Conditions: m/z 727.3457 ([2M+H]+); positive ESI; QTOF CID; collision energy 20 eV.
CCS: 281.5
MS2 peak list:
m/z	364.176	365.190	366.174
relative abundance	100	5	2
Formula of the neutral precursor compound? C20H21N5O2
